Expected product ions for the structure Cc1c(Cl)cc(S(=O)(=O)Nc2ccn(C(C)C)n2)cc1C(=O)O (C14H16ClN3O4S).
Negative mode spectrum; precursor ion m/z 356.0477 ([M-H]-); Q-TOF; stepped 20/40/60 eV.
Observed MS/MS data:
faint | 170.0719,125.0162,187.9698
moderate | 312.0571,188.0497,356.0472,81.0323,212.1191
intense | 270.0109,188.9783,276.0809,124.0878
Ion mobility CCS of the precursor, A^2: 183.1
